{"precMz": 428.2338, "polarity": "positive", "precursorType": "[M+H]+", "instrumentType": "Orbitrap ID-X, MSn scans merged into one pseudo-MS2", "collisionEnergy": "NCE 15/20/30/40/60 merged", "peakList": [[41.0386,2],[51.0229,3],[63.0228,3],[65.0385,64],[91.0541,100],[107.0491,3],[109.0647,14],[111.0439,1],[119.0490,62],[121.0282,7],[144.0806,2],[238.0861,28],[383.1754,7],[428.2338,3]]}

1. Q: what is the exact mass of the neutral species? 427.2260
2. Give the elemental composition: C27H29N3O2
3. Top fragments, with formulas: 383.1754 C25H23N2O2+, 238.0861 C15H12NO2+, 119.0490 C8H7O+, 91.0541 C7H7+, 65.0385 C5H5+, 51.0229 C4H3+
4. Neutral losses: C2H7N (dimethylamine or ethylamine) to 383.1754
5. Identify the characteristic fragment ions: 91.0541 = benzyl/tropylium
6. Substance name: Mozavaptan
7. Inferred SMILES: Cc1ccccc1C(=O)Nc1ccc(C(=O)N2CCCC(N(C)C)c3ccccc32)cc1
